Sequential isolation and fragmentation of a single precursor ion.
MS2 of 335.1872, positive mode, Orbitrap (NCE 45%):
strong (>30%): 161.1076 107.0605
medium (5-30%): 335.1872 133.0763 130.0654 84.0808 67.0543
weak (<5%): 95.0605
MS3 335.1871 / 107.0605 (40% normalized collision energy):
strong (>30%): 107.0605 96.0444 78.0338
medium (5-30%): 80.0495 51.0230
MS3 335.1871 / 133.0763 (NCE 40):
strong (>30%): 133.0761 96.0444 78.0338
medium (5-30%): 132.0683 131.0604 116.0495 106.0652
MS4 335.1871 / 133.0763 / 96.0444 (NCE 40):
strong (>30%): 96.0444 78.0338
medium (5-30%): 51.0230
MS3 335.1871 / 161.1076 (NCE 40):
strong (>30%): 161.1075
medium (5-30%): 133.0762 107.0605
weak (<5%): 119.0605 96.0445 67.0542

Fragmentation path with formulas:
C20H23N4O+, minus C14H16N2O gives C6H7N2+
C20H23N4O+, minus C12H14N2O gives C8H9N2+
C20H23N4O+, minus C10H10N2O gives C10H13N2+
Question: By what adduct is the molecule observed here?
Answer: [M+H]+
Question: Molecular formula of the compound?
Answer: C20H22N4O
Question: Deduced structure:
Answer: N#Cc1ccc(CCC(=O)NCC2CCCN2c2ccccn2)cc1
Question: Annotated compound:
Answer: 3-(4-cyanophenyl)-N-((1-(pyridin-2-yl)pyrrolidin-2-yl)methyl)propanamide
